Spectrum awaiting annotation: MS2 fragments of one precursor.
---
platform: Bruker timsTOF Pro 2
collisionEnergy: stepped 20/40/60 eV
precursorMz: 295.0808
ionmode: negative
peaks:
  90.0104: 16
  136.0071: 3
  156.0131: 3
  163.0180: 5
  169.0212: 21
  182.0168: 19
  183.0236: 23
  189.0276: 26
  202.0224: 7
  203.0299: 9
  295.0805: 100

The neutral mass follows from [M-H]- as 295.0808 + 1.0073 = 296.0881 Da.
Formula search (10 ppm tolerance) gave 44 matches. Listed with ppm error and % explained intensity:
C13H11F3N4O -1.4 ppm, 79%
C16H10F2N4 +2.4 ppm, 97%
C9H18FN4O2PS +2.9 ppm, 97%
Result: C16H10F2N4 (+2.4 ppm, RDBE 13). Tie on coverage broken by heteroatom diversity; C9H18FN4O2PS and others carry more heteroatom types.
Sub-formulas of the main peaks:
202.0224 C10H2F2N3-, loss of C6H7N
189.0276 C10H3F2N2-, loss of C6H6N2
182.0168 C10HFN3-, loss of C6H8FN
169.0212 C10H2FN2-, loss of C6H7FN2
163.0180 C10HN3-, loss of C6H8F2N
156.0131 C9HFN2-, loss of C7H8FN2
For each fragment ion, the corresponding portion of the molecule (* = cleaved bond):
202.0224 *Nc1c(C#N)cnc2c(F)cc(F)cc12
189.0276 *c1c(C#N)cnc2c(F)cc(F)cc12
We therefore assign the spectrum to N#Cc1cnc2c(F)cc(F)cc2c1NCc1cccnc1, a compound of formula C16H10F2N4.
